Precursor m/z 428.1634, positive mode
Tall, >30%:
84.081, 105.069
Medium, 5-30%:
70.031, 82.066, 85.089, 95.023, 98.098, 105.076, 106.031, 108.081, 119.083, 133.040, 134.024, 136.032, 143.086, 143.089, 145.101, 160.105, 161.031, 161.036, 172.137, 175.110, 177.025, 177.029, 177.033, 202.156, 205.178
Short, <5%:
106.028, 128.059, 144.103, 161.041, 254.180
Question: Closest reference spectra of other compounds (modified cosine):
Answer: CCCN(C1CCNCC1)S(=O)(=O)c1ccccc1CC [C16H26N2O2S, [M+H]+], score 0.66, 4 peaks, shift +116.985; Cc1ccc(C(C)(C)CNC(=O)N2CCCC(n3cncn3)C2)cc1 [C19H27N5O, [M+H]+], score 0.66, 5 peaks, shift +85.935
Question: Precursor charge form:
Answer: [M+H]+
Question: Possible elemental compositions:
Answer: C14H21N9O7 (-0.6 ppm), C22H25N3O4S (-1.1 ppm), C12H29ClF3N7S2 (-1.2 ppm), C15H28ClFN5O4P (+2.3 ppm), C17H28F3N3O2S2 (-3.2 ppm); 166 CHNOPSFCl formulas within 10 ppm
Question: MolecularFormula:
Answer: C22H25N3O4S
Question: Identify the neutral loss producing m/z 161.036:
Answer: C14H21NO2S
Question: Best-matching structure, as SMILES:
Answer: Cc1ccc(CCC2CCN(S(=O)(=O)c3ccc4[nH]c(=O)[nH]c(=O)c4c3)CC2)cc1
Question: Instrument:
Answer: Bruker timsTOF Pro 2
Question: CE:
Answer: 60 eV
Question: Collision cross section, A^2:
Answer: 208.4
